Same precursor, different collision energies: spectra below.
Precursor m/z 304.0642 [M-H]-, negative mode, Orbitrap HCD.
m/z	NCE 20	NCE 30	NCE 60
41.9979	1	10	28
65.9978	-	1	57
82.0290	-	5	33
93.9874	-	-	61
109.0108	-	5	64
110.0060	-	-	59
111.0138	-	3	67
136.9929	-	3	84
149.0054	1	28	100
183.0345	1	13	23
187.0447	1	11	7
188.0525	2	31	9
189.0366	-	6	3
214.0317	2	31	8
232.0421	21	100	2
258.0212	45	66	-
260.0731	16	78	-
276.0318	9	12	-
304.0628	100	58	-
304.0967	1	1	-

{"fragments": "276.0318 C13H10NO4S-; 260.0731 C14H14NO2S-; 258.0212 C13H8NO3S-; 214.0317 C12H8NOS-; 188.0525 C11H10NS-; 183.0345 C8H9NO2S-; 136.9929 C6H3NOS-; 111.0138 C5H5NS-", "formula": "C15H15NO4S", "smiles": "CCOC(=O)c1c(C)[nH]c(=O)c(Sc2ccccc2)c1O"}
